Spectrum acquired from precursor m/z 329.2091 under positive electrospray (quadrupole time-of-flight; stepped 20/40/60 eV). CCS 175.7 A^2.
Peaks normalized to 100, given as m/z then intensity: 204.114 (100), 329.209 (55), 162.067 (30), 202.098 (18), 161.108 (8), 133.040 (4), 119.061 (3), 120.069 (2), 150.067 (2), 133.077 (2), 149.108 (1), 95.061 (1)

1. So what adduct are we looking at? [M+H]+
2. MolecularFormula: C17H24N6O
3. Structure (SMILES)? CN(Cc1cnn(C)c1)C(=O)NCc1ccc(N2CCCC2)nc1
4. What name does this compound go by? 3-methyl-3-[(1-methyl-1H-pyrazol-4-yl)methyl]-1-{[6-(pyrrolidin-1-yl)pyridin-3-yl]methyl}urea
